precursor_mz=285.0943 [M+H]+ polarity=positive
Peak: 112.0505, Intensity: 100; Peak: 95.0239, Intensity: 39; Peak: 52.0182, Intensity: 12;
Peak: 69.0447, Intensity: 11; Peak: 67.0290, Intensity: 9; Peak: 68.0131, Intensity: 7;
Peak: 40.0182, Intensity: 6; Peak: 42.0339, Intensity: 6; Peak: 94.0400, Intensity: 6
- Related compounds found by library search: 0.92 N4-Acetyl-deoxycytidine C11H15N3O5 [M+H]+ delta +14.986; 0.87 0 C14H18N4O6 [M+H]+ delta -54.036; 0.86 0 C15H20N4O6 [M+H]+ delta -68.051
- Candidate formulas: C9H12N6O5 (+0.4 ppm), C9H18ClFN4OS (-1.3 ppm), C14H14F2O4 (+3.5 ppm), C14H17FO3S (-4.3 ppm), C12H16F4OS (+4.3 ppm); 18 CHNOPSFCl formulas within 5 ppm
- Deduce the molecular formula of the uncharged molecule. C9H12N6O5
- Formula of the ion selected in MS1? C9H13N6O5+
- Predicted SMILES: [N-]=[N+]=NC1(CO)OC(n2ccc(N)nc2=O)C(O)C1O
- Which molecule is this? 4'-Azidocytidine
- Instrument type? Orbitrap ID-X, MSn scans merged into one pseudo-MS2
- Energy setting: stepped or merged NCE 15/20/40/60
